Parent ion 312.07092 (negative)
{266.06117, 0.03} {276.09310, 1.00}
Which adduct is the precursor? [M+Cl]-. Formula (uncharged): C17H12FN3. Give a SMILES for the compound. N#Cc1c(N)[nH]c2cc(C=Cc3cccc(F)c3)ccc12. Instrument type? Orbitrap ID-X. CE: stepped or merged NCE 15/20/60.
